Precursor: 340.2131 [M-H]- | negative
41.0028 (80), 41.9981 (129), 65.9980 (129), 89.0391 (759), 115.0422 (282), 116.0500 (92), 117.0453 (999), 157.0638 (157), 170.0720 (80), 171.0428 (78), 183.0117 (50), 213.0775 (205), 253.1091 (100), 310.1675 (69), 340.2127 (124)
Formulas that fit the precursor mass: C15H32FNO6 (-2.9 ppm), C19H27N5O (-3.5 ppm), C12H32N5O4P (+3.5 ppm); 12 CHNOPSFCl formulas within 5 ppm
What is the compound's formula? C19H27N5O
Parent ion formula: C19H26N5O-
What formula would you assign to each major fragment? 253.1091 C14H13N4O-, 213.0775 C11H9N4O-, 171.0428 C9H5N3O-, 41.9981 CNO-, 41.0028 C2HO-
What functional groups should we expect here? amide, tertiary amine, benzene ring, piperidine
Elucidated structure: CC(C)N(C)CC1CCN(C(=O)c2n[nH]nc2-c2ccccc2)CC1
Which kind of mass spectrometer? Orbitrap ID-X
Collision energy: NCE 60%
